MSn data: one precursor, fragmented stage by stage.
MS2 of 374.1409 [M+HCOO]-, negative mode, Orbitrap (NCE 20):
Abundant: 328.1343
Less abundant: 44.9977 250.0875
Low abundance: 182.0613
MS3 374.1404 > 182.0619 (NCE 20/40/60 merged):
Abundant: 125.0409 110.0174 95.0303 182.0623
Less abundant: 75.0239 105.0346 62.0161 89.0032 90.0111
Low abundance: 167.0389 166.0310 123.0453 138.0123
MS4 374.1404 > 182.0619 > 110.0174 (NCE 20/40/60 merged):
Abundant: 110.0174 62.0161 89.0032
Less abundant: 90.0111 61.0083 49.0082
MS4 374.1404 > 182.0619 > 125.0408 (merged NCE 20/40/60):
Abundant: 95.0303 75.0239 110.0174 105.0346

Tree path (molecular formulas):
C20H21FNO5- -(C11H12O3)-> C9H9FNO2- -(C3H6NO)-> C6H3FO-
C20H21FNO5- -(C11H12O3)-> C9H9FNO2- -(C2H3NO)-> C7H6FO-
Question: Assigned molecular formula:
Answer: C19H20FNO3
Question: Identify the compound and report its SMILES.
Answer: COc1ccc(C(=O)NCC(O)(c2ccccc2)C2CC2)cc1F
